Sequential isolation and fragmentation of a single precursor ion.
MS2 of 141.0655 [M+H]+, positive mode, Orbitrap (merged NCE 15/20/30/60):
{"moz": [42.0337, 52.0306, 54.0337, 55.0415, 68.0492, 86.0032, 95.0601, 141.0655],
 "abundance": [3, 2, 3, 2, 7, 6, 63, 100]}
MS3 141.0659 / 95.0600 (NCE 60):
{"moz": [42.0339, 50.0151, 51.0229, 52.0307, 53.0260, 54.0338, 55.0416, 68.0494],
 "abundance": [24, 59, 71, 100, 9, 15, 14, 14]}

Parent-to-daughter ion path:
C6H9N2O2+, minus CH2O2 gives C5H7N2+
- Formula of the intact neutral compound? C6H8N2O2
- Structural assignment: Cn1nccc1CC(=O)O
